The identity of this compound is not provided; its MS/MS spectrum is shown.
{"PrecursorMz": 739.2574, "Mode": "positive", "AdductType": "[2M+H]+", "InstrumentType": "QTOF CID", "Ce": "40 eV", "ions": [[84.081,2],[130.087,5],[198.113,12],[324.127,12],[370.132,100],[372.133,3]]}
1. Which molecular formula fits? C17H23NO6S
2. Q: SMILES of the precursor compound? C(CCOc1ccc(S(C)(=O)=O)cc1)C(=O)N1CCC(C)(C(=O)O)C1
3. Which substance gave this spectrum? 1-[4-(4-methanesulfonylphenoxy)butanoyl]-3-methylpyrrolidine-3-carboxylic acid
